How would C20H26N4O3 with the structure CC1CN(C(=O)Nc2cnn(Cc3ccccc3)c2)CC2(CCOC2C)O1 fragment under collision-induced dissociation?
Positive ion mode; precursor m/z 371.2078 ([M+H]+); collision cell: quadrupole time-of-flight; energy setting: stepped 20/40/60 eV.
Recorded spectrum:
371.2090;1.00 C20H27N4O3+
91.0546;0.93 C7H7+
200.0825;0.12 C11H10N3O+
172.1335;0.11 C9H18NO2+
97.0652;0.10 C6H9O+
88.0763;0.05 C4H10NO+
275.1506;0.03 C14H19N4O2+
154.1231;0.03 C9H16NO+
128.1074;0.03 C7H14NO+
